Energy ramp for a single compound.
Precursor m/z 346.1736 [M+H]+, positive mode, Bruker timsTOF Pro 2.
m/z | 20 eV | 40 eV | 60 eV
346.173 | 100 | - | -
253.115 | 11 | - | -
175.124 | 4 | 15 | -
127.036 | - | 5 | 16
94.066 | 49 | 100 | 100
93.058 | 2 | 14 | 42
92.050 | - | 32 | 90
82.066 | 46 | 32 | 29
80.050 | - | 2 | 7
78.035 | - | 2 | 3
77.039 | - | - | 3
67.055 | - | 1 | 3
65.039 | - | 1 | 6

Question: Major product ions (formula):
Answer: 253.115 C13H15F2N2O+, 127.036 C7H5F2+, 82.066 C5H8N+
Question: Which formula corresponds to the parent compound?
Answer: C19H21F2N3O
Question: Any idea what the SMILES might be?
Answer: O=C(Cc1ccc(F)c(F)c1)NC1CCN(Cc2cccnc2)CC1
